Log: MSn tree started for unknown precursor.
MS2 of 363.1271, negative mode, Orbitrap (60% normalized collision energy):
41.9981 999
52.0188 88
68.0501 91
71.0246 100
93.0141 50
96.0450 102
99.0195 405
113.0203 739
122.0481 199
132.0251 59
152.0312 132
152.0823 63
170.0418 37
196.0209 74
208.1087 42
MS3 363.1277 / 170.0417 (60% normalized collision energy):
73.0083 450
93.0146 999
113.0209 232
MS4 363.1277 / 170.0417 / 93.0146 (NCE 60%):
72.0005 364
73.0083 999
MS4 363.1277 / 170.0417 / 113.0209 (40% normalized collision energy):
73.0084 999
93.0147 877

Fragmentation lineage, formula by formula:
C17H17F2N4O3-, minus C9H11N3O2 gives C8H6F2NO-, minus C2H4FNO gives C6H2F-
C17H17F2N4O3-, minus C9H11N3O2 gives C8H6F2NO-, minus C2H3NO gives C6H3F2-
Q: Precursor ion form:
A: [M-H]-
Q: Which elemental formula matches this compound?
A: C17H18F2N4O3
Q: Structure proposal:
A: Cc1noc(C2CCCN(C(=O)CNC(=O)c3ccc(F)c(F)c3)C2)n1
